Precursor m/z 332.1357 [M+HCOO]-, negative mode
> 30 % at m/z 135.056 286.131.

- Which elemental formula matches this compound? C14H17N5O2
- Which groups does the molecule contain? amide, urea, benzene ring, pyrazole
- Deduced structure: Cc1cc(CNC(=O)Nc2ccc(C(N)=O)cc2)n(C)n1
- Instrument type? Orbitrap ID-X
- Which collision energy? NCE 15
